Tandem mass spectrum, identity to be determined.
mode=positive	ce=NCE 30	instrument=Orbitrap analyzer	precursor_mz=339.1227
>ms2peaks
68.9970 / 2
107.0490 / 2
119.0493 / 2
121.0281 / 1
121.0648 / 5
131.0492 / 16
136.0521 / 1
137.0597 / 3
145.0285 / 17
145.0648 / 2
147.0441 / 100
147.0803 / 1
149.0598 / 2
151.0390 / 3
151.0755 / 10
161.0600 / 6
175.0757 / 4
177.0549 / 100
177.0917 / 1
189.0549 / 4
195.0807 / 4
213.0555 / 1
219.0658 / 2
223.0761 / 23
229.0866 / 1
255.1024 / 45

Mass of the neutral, [M+H]+ basis: 339.1227 - 1.0073 = 338.1154 Da
We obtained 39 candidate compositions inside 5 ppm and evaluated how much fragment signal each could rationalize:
C20H18O5 0.0 ppm, 100%
C18H20F2O2S +0.6 ppm, 94%
C13H18N6O3S -2.0 ppm, 100%
C14H19N4O4P +3.1 ppm, 100%
C13H15FN6O4 +4.6 ppm, 100%
Tied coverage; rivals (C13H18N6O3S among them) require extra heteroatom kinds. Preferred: C20H18O5, 0.0 ppm, RDBE 12.
So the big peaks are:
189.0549 C11H9O3+, loss of C9H10O2
177.0549 C10H9O3+, loss of C10H10O2; feruloyl acylium
175.0757 C11H11O2+, loss of C9H8O3
161.0600 C10H9O2+, loss of C10H10O3
151.0755 C9H11O2+, loss of C11H8O3
147.0441 C9H7O2+, loss of C11H12O3; coumaroyl acylium
145.0285 C9H5O2+, loss of C11H14O3
131.0492 C9H7O+, loss of C11H12O4
121.0648 C8H9O+, loss of C12H10O4
Give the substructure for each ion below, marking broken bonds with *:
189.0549 *C(=O)CC(=O)C=Cc1ccc(O)cc1
177.0549 *C(=O)C=Cc1ccc(O)c(OC)c1
175.0757 *CC(=O)C=Cc1ccc(*)c(OC)c1
161.0600 *CC(=O)C=Cc1ccc(O)cc1
Which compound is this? Demethoxycurcumin, C20H18O5, SMILES COc1cc(C=CC(=O)CC(=O)C=Cc2ccc(O)cc2)ccc1O.
Biosynthetic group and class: Shikimates and Phenylpropanoids; Diarylheptanoids
